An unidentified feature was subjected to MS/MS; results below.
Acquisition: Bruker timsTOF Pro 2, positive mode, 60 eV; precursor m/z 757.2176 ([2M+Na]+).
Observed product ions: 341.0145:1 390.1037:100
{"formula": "C17H16F3N3O3", "smiles": "CN(C)C(=O)CNC(=O)c1ccc(Oc2ccc(C(F)(F)F)cn2)cc1", "name": "N,N-dimethyl-2-[(4-{[5-(trifluoromethyl)pyridin-2-yl]oxy}phenyl)formamido]acetamide"}
